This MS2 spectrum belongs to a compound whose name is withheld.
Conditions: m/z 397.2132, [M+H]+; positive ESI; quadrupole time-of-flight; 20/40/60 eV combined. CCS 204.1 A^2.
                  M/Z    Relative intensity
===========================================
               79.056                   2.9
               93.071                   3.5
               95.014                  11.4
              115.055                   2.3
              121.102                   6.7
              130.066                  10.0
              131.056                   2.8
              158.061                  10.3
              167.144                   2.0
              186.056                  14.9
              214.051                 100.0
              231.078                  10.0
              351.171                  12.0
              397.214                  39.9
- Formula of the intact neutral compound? C23H28N2O4
- Enter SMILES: CCOC1CC(NC(=O)c2cccc(NC(=O)c3ccco3)c2)C12CCCCC2
